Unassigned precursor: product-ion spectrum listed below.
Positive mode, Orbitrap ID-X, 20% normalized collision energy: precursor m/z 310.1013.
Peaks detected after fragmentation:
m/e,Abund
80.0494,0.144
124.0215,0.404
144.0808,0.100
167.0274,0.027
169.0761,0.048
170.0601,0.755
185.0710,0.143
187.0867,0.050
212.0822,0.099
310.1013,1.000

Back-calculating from [M+H]+, 310.1013 - 1.0073 yields a neutral mass of 309.0940 Da.
Candidates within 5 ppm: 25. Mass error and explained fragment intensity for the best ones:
C9H17ClFN7S +0.5 ppm, 98%
C17H15N3OS +1.4 ppm, 100%
C14H16FN3O2S -2.3 ppm, 100%
C15H20NO2PS -3.9 ppm, 79%
Fragment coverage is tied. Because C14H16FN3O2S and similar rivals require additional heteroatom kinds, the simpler C17H15N3OS is chosen (+1.4 ppm; RDBE 12).
Diagnostic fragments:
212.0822 C12H10N3O+, loss of C5H6S
187.0867 C11H11N2O+, loss of C6H5NS
185.0710 C11H9N2O+, loss of C6H7NS
170.0601 C11H8NO+, loss of C6H8N2S
169.0761 C11H9N2+, loss of C6H7NOS
144.0808 C10H10N+, loss of C7H6N2OS
124.0215 C6H6NS+, loss of C11H10N2O
Structural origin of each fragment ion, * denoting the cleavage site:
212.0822 *C=NNC(=O)c1ccc(-n2cccc2)cc1
187.0867 *NC(=O)c1ccc(-n2cccc2)cc1
185.0710 *NC(=O)c1ccc(-n2cccc2)cc1
170.0601 *C(=O)c1ccc(-n2cccc2)cc1
Final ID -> c1(C=NNC(=O)c2ccc(-n3cccc3)cc2)sccc1C | C17H15N3OS
